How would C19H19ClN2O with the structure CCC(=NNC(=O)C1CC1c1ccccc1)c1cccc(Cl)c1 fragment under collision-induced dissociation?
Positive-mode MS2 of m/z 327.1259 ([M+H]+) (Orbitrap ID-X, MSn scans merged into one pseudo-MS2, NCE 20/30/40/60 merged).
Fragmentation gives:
Major, > 30 %	75.0228 [C6H3+] / 117.0697 [C9H9+] / 139.0056 / 166.0418 [C9H9ClN+] / 327.1260 [C19H20ClN2O+]
Moderate, 5–30 %	91.0541 [C7H7+] / 103.0540 [C8H7+] / 110.9995 [C6H4Cl+] / 115.0540 [C9H7+] / 129.0100 / 130.0650 [C9H8N+] / 132.0806 [C9H10N+] / 138.0104 [C7H5ClN+] / 139.0308 / 145.0646 [C10H9O+] / 155.0602 [C10H7N2+] / 162.0913 [C10H12NO+]
Minor, ≤ 5 %	65.0385 / 94.0412 / 131.0728 [C9H9N+]
